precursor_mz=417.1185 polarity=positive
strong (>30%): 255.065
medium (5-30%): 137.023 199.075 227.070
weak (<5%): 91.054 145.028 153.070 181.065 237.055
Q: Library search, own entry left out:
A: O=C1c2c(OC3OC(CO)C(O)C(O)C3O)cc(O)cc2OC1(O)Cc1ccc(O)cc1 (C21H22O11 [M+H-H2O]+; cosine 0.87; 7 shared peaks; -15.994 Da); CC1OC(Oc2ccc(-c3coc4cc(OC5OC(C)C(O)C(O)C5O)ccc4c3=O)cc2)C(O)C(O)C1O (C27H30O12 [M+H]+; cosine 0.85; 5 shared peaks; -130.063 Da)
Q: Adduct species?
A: [M+H]+
Q: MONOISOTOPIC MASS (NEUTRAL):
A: 416.1107
Q: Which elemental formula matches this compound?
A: C21H20O9
Q: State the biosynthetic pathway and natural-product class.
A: Shikimates and Phenylpropanoids; Isoflavonoids; Isoflavones
Q: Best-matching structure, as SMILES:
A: O=c1c(-c2ccc(O)cc2)coc2cc(OC3OC(CO)C(O)C(O)C3O)ccc12
Q: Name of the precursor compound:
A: Daidzin
Q: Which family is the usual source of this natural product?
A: Fabaceae
Q: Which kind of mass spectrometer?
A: Orbitrap ID-X
Q: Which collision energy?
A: stepped or merged NCE 15/20/60
